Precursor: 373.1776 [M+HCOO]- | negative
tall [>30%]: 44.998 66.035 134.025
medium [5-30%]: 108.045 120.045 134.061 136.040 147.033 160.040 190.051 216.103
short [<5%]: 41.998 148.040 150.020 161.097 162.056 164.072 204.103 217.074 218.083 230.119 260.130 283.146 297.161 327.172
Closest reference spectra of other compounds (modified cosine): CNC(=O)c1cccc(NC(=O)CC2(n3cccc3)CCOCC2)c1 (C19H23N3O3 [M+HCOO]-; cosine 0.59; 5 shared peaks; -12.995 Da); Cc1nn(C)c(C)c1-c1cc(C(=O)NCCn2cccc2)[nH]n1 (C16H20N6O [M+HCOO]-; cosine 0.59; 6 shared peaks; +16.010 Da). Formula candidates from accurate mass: C14H27F3N2OS (-0.7 ppm), C11H26ClFN6O2 (+1.3 ppm), C19H24N2O3 (+2.1 ppm); 20 CHNOPSFCl formulas within 5 ppm. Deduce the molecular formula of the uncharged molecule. C19H24N2O3. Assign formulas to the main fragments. 190.051 C10H8NO3-; 134.025 C7H4NO2-; 66.035 C4H4N-. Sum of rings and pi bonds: 9. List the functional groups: amide, benzene ring. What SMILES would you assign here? O1CCCOc2cc(NC(=O)C(CC(C)C)n3cccc3)ccc21. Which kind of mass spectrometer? Orbitrap ID-X. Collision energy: NCE 60.
